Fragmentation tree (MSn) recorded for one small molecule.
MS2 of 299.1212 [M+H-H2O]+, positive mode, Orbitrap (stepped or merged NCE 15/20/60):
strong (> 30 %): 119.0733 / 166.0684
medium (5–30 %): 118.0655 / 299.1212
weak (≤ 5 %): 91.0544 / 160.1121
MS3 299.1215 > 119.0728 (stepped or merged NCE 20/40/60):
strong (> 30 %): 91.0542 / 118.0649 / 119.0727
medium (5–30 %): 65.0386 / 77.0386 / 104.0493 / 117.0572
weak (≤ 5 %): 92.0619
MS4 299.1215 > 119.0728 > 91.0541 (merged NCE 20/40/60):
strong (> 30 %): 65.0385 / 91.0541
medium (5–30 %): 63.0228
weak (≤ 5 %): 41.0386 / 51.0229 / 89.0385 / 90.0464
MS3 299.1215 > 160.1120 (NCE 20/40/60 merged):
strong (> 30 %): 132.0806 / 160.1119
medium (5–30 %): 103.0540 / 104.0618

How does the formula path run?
C17H19N2OS+ -(C9H10NOS)-> C8H9N+ -(CH2N)-> C7H7+
Formula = C17H20N2O2S
Smiles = CSc1ccc(C(O)CNC(=O)Nc2ccccc2C)cc1
